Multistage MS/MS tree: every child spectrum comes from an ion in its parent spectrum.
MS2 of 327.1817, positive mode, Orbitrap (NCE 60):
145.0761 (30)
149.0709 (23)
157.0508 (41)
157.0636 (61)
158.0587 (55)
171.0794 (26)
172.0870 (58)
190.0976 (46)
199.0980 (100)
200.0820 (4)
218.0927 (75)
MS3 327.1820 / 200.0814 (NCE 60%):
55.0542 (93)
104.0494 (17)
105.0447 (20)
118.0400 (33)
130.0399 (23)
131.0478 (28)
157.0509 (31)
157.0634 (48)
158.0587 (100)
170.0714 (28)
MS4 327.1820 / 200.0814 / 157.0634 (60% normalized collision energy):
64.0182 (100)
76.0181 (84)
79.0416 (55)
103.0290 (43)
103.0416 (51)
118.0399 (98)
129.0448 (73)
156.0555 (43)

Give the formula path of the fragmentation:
C18H23N4O2+, minus C7H13NO gives C11H10N3O+, minus C2H3O gives C9H7N3+
Fragmented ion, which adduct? [M+H]+
From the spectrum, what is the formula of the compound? C18H22N4O2
Propose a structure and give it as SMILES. C1CCC12COCCN2C(=O)c1ccnc2nc(CC3CC3)[nH]c12
